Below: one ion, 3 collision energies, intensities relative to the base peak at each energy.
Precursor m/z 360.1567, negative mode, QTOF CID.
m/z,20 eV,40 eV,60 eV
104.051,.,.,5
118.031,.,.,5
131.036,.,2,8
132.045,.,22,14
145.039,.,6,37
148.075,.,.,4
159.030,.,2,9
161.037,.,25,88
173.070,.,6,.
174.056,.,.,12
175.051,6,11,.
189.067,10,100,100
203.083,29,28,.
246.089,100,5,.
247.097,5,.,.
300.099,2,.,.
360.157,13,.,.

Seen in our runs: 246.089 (C12H12N3O3-) tops the low-energy scan, 189.067 (C10H9N2O2-) tops the high-energy scan.
- How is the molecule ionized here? [M-H]-
- Fragment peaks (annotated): 246.089 C12H12N3O3-; 203.083 C11H11N2O2-; 189.067 C10H9N2O2-; 175.051 C9H7N2O2-; 174.056 C10H8NO2-; 161.037 C8H5N2O2-
- Proposed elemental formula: C18H23N3O5
- Which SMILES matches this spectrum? CCn1c(=O)c2ccccc2n(CC(=O)NCCC(=O)OC(C)C)c1=O
